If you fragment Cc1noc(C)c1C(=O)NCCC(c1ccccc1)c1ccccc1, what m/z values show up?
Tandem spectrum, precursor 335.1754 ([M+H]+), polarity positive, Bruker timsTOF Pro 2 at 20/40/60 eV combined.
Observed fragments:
TALL (> 30 %): m/z 82.029 [C4H4NO+] 117.071 [C9H9+] 124.040 [C6H6NO2+]
MEDIUM (5–30 %): m/z 91.055 [C7H7+] 115.055 [C9H7+] 152.063 153.066 [C7H9N2O2+] 165.070 [C13H9+] 167.086 [C13H11+] 335.175 [C21H23N2O2+]
SHORT (≤ 5 %): m/z 212.143 [C15H18N+] 257.128 [C15H17N2O2+]
Collision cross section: 181.4
